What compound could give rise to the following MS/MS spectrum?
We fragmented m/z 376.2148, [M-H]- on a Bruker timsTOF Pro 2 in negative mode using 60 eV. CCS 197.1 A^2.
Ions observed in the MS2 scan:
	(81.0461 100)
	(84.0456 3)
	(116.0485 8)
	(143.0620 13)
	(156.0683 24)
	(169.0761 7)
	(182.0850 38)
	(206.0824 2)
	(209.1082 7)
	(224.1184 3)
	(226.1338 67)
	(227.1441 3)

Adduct [M-H]- -> M = 376.2148 + 1.0073 = 377.2221 Da
Only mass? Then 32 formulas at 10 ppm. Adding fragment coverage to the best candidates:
C22H27N5O +1.4 ppm, 100%
C19H28FN5O2 -1.7 ppm, 100%
C20H32N3O2P -3.0 ppm, 100%
C21H32ClN3O -3.5 ppm, 98%
C19H31N5OS -7.6 ppm, 99%
Equal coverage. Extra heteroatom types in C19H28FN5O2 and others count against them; C22H27N5O stands (+1.4 ppm, RDBE 12).
Annotated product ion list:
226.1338 C14H16N3-, loss of C8H10N2O
182.0850 C12H10N2-, loss of C10H16N3O
156.0683 C10H8N2-, loss of C12H18N3O
143.0620 C9H7N2-, loss of C13H19N3O
81.0461 C4H5N2-, loss of C18H21N3O
Which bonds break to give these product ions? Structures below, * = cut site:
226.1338 *N1CCCCC1c1nc(-c2ccccc2)c[nH]1
182.0850 *CCC(*)c1nc(-c2ccccc2)c[nH]1
156.0683 *C(*)c1nc(-c2ccccc2)c[nH]1
143.0620 *c1nc(-c2ccccc2)c[nH]1
Output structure Cc1nccn1CCCC(=O)N1CCCCC1c1nc(-c2ccccc2)c[nH]1, formula C22H27N5O.
